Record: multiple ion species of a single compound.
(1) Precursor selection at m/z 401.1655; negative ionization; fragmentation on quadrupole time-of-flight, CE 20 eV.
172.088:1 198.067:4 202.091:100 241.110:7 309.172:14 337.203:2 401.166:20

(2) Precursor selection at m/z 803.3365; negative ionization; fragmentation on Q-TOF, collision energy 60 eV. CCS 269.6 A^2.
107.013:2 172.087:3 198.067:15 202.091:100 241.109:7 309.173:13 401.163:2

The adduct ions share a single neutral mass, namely 402.1728 from 401.1655 as [M-H]-, 402.1719 from 803.3365 as [2M-H]-.
{"formula": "C20H26N4O3S", "fragments": "from the [M-H]- precursor, 309.172 C18H21N4O-; 241.110 C13H13N4O-; 202.091 C9H16NO2S-; 198.067 C11H8N3O-", "smiles": "O=C(Nc1cnn(Cc2ccccc2)c1)N1CCS(=O)(=O)C2(CCCCC2)C1", "name": "N-(1-benzyl-1H-pyrazol-4-yl)-1,1-dioxo-1lambda6-thia-4-azaspiro[5.5]undecane-4-carboxamide"}
